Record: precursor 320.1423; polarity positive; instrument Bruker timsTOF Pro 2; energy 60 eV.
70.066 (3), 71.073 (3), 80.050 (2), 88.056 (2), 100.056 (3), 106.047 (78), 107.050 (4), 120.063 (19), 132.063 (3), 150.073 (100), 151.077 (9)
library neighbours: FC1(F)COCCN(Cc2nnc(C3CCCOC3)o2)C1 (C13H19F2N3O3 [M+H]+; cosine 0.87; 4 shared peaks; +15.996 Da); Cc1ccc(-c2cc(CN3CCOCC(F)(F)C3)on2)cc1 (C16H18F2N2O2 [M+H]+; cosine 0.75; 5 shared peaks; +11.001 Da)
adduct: [M+H]+
neutral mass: 319.1344
candidate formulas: C15H23ClFNO3 (-0.1 ppm), C13H19F2N3O4 (+2.1 ppm), C16H18F5N (-2.9 ppm); 43 CHNOPSFCl formulas within 10 ppm
formula: C13H19F2N3O4
fragments: 150.073 C6H10F2NO+, 120.063 C5H8F2N+, 106.047 C4H6F2N+
rdbe: 5
name: 6,6-difluoro-4-{[5-(3-methoxyoxolan-3-yl)-1,3,4-oxadiazol-2-yl]methyl}-1,4-oxazepane
smiles: C1(OC)(c2nnc(CN3CCOCC(F)(F)C3)o2)CCOC1
